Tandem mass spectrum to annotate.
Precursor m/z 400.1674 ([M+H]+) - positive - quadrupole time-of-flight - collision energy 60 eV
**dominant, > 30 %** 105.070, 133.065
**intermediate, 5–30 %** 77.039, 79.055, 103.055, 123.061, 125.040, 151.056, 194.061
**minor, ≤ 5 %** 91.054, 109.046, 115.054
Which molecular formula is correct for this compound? C21H22FN3O4. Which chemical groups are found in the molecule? amide; urea; benzene ring; aryl fluoride. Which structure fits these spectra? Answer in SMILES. N(C(=O)CNC(=O)N1CCOc2cc(F)ccc2C1)C1CCOc2ccccc21.
